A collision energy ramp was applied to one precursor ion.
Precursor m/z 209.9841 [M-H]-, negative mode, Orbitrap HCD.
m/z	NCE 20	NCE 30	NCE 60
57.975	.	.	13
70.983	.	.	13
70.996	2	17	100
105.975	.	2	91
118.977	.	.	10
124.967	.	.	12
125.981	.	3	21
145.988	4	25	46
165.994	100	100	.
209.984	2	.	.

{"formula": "C6H4F3NO2S", "smiles": "FC(F)(F)c1csc(CC(=O)O)n1"}
